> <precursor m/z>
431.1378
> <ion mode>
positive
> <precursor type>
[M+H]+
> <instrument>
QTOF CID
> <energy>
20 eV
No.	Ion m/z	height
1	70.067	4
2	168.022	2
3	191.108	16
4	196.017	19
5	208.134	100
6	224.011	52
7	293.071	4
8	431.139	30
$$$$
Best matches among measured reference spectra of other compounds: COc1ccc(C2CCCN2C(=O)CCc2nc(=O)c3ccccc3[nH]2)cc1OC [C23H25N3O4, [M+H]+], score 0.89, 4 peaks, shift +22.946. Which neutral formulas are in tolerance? C22H23ClN2O5 (+2.3 ppm), C19H27ClN2O5S (-5.6 ppm), C13H22F3N6O5P (-8.4 ppm); 244 CHNOPSFCl formulas within 10 ppm. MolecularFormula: C22H23ClN2O5. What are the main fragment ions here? 224.011 C10H7ClNO3+; 208.134 C12H18NO2+; 196.017 C9H7ClNO2+; 191.108 C12H15O2+; 70.067 C4H8N+. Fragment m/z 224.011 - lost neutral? C12H17NO2. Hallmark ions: 70.067 = pyrrolinium (proline/pyrrolidine immonium). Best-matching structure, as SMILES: N1(CC(=O)N2CCCC2c2cc(OC)ccc2OC)C(=O)COc2ccc(Cl)cc21.
